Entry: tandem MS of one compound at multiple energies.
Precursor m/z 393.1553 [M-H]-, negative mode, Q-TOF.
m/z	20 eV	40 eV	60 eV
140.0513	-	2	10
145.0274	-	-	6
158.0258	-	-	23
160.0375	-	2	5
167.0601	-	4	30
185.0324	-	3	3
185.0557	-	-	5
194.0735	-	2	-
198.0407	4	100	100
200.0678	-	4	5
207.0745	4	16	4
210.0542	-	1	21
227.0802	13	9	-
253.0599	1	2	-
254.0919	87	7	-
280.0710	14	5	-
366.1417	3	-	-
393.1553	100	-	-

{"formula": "C19H21F3N4O2", "smiles": "c1(-n2ncc(NC(=O)NCC34CC(CO3)C4)c2CC)cccc(C(F)(F)F)c1"}
